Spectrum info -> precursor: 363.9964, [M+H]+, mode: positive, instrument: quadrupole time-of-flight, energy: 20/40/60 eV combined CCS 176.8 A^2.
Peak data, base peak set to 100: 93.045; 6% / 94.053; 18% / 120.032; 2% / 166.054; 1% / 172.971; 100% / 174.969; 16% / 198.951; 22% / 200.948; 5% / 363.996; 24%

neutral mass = 362.9888
precursor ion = C11H15BrN3O4S+
fragments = 198.951 C6H4BrN2O+, 172.971 C5H6BrN2+, 94.053 C5H6N2+
formula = C11H14BrN3O4S
rdbe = 6
groups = methoxy, urea, pyridine, aryl bromide
smiles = COC1CS(=O)(=O)CC1NC(=O)Nc1ccncc1Br
name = 1-(3-bromopyridin-4-yl)-3-(4-methoxy-1,1-dioxo-1lambda6-thiolan-3-yl)urea
